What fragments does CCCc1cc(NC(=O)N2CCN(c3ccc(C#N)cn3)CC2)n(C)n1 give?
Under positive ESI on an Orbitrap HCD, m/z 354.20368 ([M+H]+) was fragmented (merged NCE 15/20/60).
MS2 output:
large (>30%): [124.05043 [C5H6N3O+] / 166.09733 [C8H12N3O+]]
medium (5-30%): [189.11339 [C10H13N4+]]
small (<5%): [137.05843 [C6H7N3O+] / 146.07125 [C8H8N3+]]
